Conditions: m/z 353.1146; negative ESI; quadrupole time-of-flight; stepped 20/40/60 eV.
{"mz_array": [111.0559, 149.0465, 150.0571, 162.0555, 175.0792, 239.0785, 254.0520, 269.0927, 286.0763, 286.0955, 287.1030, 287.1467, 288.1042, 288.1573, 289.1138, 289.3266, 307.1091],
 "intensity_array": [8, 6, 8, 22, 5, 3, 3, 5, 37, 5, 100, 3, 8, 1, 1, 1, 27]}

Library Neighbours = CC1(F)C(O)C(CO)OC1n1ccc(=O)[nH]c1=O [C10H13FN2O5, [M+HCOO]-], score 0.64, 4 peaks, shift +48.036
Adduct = [M+HCOO]-
Candidate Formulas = C15H17FN2O4 (-2.7 ppm), C6H16F4N8S (+3.0 ppm), C12H17N6O2P (+4.3 ppm), C18H19ClF2 (+6.7 ppm); 44 CHNOPSFCl formulas within 10 ppm
Formula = C15H17FN2O4
Fragments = 307.1091 C15H16FN2O4-, 287.1030 C15H15N2O4-, 269.0927 C15H13N2O3-, 162.0555 C9H8NO2-, 111.0559 C5H7N2O-
Smiles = NC(=O)C1CC(F)CN1C(=O)CCc1cccc2c1OCO2
